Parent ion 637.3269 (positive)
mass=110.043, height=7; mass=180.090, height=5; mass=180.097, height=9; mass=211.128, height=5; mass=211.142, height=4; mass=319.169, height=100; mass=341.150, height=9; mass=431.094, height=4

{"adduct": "[2M+H]+", "neutral_mass": "318.1604", "formula": "C15H19FN6O", "instrument": "Bruker timsTOF Pro 2", "collision_energy": "20/40/60 eV combined", "ccs": "230.6"}
